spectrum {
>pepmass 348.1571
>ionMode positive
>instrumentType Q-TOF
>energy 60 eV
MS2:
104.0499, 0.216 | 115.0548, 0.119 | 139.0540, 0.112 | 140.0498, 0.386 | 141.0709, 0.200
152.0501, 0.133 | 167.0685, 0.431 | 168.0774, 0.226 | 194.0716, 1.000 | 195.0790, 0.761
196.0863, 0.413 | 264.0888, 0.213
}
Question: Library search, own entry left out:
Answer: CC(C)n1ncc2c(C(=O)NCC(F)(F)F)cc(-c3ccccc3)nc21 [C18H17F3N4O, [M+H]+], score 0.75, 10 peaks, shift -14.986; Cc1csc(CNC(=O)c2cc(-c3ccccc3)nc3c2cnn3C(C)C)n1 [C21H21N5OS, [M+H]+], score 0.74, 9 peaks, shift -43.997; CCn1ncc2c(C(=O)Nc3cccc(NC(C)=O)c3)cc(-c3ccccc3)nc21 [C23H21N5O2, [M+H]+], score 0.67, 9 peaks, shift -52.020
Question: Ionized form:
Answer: [M+H]+
Question: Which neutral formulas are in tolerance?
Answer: C18H17N7O (+1.1 ppm), C14H22FN3O6 (+1.6 ppm), C17H27ClFNOS (+3.5 ppm); 60 CHNOPSFCl formulas within 10 ppm
Question: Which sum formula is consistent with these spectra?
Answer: C18H17N7O
Question: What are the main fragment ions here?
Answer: 196.0863 C12H10N3+, 194.0716 C12H8N3+
Question: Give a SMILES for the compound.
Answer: CC(C)n1ncc2c(C(=O)Nc3nnc[nH]3)cc(-c3ccccc3)nc21
